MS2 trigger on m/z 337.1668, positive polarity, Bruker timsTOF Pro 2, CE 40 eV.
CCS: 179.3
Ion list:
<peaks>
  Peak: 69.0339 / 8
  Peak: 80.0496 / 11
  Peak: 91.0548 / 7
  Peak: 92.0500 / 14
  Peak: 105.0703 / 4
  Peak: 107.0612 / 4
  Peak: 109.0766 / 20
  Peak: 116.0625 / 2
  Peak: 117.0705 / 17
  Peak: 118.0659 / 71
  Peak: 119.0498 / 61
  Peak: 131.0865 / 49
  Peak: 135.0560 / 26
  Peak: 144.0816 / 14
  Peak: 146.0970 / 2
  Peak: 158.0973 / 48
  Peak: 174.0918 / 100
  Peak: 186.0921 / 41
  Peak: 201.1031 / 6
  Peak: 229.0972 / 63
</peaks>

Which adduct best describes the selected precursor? [M+H]+. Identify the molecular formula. C19H20N4O2. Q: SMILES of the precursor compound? Cc1ccc(-c2nc(CCNC(=O)NCc3ccncc3)co2)cc1.
